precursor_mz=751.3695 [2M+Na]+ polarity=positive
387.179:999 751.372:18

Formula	C21H24N4O2
Instrument	Bruker timsTOF Pro 2
Collision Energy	stepped 20/40/60 eV
Ccs	278.3
